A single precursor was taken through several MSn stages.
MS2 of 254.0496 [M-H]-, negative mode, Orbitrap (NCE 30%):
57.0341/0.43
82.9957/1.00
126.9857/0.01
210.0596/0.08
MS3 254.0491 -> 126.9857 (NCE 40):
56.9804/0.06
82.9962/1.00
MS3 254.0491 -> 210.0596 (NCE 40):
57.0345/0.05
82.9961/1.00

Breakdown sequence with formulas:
C11H12NO4S- -(CO2)-> C10H12NO2S-
- State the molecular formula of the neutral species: C11H13NO4S
- Inferred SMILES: O=C(O)CC1COCCN1C(=O)c1cccs1
